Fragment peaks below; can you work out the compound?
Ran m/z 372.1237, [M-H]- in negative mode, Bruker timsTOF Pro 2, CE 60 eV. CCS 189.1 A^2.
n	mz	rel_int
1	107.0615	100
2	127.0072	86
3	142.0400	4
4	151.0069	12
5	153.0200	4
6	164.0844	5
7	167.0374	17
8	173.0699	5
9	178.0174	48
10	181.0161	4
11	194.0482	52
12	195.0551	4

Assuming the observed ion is [M-H]-, M is 372.1237 + 1.0073 = 373.1310 Da.
Of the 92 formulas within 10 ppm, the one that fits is C18H20ClN5O2 (+1.1 ppm, RDBE 11).
Product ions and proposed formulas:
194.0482 C9H9ClN3-, loss of C9H10N2O2
178.0174 C8H5ClN3-, loss of C10H14N2O2
167.0374 C8H8ClN2-, loss of C10H11N3O2
151.0069 C7H4ClN2-, loss of C11H15N3O2
142.0400 C8H4N3-, loss of C10H15ClN2O2
107.0615 C6H7N2-, loss of C12H12ClN3O2
Q: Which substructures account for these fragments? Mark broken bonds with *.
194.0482 *N(C)Cc1cnc2ccc(Cl)cn12
178.0174 *N(*)Cc1cnc2ccc(Cl)cn12
167.0374 *Cc1cnc2ccc(Cl)cn12
151.0069 *c1cnc2ccc(Cl)cn12
With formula C18H20ClN5O2, the structure that explains the spectrum is CC1Cc2c(C(=O)N(C)Cc3cnc4ccc(Cl)cn34)n[nH]c2C(C)O1.
